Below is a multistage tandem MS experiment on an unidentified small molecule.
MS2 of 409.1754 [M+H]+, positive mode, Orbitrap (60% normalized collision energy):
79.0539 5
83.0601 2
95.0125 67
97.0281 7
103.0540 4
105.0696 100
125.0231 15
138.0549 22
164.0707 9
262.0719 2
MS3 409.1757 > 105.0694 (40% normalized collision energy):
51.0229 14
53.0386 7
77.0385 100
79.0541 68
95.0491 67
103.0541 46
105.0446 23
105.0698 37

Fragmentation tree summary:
C23H25N2O5+ -(C15H16N2O5)-> C8H9+
Based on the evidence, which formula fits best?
C23H24N2O5
SMILES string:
CC(Oc1coc(CN2CCN(C(=O)c3ccco3)CC2)cc1=O)c1ccccc1
